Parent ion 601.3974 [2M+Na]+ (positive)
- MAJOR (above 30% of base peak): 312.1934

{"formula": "C18H27NO2", "instrument": "Bruker timsTOF Pro 2", "collision_energy": "20 eV", "ccs": "252.9"}
